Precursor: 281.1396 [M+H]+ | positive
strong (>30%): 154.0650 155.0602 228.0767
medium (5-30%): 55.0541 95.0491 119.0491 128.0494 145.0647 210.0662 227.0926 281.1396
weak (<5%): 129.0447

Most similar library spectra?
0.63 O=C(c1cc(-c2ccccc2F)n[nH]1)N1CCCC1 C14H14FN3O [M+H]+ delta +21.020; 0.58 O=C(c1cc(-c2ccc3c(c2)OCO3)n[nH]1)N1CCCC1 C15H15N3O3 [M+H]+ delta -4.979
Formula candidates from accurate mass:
C8H17F5N4O (+0.3 ppm), C16H16N4O (-0.3 ppm), C8H18ClFN8 (-1.3 ppm), C8H20N6O3S (+2.0 ppm), C15H20O5 (+4.5 ppm); 10 CHNOPSFCl formulas within 5 ppm
Give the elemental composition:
C16H16N4O
Q: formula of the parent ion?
C16H17N4O+
Determine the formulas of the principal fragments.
227.0926 C12H11N4O+, 210.0662 C12H8N3O+, 55.0541 C4H7+
The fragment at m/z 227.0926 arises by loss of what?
C4H6
Instrument:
Orbitrap ID-X, MSn scans merged into one pseudo-MS2
CE:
merged NCE 20/30/40/60
